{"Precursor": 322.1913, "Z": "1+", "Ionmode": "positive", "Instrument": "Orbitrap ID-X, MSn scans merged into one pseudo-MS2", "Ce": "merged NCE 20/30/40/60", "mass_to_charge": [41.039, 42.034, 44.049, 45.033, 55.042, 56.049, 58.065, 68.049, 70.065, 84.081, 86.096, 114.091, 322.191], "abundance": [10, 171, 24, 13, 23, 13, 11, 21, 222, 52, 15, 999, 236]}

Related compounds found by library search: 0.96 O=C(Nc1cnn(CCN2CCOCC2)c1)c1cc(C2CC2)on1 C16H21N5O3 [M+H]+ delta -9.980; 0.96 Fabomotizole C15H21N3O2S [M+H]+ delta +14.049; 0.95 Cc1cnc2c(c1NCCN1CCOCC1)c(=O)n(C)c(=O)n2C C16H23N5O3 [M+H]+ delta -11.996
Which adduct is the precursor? [M+H]+
Monoisotopic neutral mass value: 321.1841
Possible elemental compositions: C20H23N3O (-0.3 ppm), C10H21F2N9O (+1.0 ppm), C12H25ClFN7 (-1.2 ppm), C12H27N5O3S (+1.8 ppm), C17H24FN3O2 (-3.8 ppm); 8 CHNOPSFCl formulas within 5 ppm
Based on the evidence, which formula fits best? C20H23N3O
SMILES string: c1ccc(Cc2nc3ccccc3n2CCN2CCOCC2)cc1
